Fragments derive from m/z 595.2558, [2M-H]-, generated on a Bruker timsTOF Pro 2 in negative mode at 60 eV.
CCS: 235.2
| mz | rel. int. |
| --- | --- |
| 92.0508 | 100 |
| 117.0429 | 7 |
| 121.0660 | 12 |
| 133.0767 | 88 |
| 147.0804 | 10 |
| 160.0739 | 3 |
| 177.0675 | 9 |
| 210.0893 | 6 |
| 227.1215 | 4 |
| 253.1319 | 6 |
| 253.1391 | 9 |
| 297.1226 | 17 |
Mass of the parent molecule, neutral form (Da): 298.1317
Assigned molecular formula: C17H18N2O3
Top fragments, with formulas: 297.1226 C17H17N2O3-, 177.0675 C9H9N2O2-, 147.0804 C10H11O-, 133.0767 C8H9N2-, 121.0660 C8H9O-, 92.0508 C6H6N-
Substructure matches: carboxylic acid; tertiary amine; benzene ring; pyridine
Which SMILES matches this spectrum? Cc1ccc2c(c1)CN(Cc1ncccc1C(=O)O)CCO2
Structure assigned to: 2-[(7-methyl-2,3,4,5-tetrahydro-1,4-benzoxazepin-4-yl)methyl]pyridine-3-carboxylic acid
